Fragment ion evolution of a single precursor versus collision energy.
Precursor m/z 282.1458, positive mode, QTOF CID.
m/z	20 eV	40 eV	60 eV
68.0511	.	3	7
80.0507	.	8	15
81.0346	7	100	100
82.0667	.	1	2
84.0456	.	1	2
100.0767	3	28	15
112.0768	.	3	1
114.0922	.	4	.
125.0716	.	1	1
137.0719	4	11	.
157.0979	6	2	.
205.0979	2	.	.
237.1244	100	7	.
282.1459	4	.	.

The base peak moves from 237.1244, C12H17N2O3+, at the lowest energy to 81.0346, C5H5O+, at the highest.
ADDUCT	[M+H]+
FRAGMENTS	237.1244 C12H17N2O3+, 137.0719 C7H9N2O+, 100.0767 C5H10NO+, 81.0346 C5H5O+, 80.0507 C5H6N+
FORMULA	C13H19N3O4
SMILES	COC1CC(C(N)=O)N(CC(=O)NCc2ccco2)C1
NAME	(2S,4S)-1-({[(furan-2-yl)methyl]carbamoyl}methyl)-4-methoxypyrrolidine-2-carboxamide
